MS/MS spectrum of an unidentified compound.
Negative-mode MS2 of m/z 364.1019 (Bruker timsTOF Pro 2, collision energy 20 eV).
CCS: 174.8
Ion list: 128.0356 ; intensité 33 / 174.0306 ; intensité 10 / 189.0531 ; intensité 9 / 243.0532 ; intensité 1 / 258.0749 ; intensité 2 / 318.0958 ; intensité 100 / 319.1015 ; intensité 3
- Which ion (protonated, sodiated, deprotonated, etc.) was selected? [M+HCOO]-
- Chemical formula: C14H16F3NO4
- Annotated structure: COC(C(=O)NC1COCC1O)c1ccccc1C(F)(F)F
- What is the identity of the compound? rac-N-[(3R,4R)-4-hydroxyoxolan-3-yl]-2-methoxy-2-[2-(trifluoromethyl)phenyl]acetamide
